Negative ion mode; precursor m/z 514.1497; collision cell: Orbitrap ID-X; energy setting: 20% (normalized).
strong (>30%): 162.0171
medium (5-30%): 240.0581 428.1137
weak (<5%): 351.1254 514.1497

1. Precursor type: [M-H]-
2. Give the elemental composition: C27H25ClF3N3O2
3. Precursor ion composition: C27H24ClF3N3O2-
4. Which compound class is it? Phenylpropanoids and polyketides / Stilbenes
5. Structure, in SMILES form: CC(NC(=O)C(C)(C)Oc1ccc(C(F)(F)F)cn1)C(Cc1ccc(Cl)cc1)c1cccc(C#N)c1
